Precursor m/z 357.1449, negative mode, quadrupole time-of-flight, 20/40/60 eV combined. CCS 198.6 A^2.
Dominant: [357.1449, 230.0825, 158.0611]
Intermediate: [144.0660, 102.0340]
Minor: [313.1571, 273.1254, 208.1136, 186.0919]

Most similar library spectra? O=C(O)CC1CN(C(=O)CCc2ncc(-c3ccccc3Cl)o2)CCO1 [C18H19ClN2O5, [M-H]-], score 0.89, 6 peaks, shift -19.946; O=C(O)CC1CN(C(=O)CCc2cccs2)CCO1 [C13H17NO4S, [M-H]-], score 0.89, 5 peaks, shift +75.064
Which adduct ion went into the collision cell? [M-H]-
Candidate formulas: C11H26N4O7S (-0.1 ppm), C19H22N2O5 (-1.9 ppm), C23H22N2S (+5.0 ppm), C11H27ClN6O3S (-9.0 ppm); 76 CHNOPSFCl formulas within 10 ppm
Identify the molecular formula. C19H22N2O5
Which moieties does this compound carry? carboxylic acid, amide, benzene ring, morpholine
Compound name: 2-{4-[3-(4-methyl-5-phenyl-1,3-oxazol-2-yl)propanoyl]morpholin-2-yl}acetic acid
Structure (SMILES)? C(CC(=O)N1CCOC(CC(=O)O)C1)c1nc(C)c(-c2ccccc2)o1
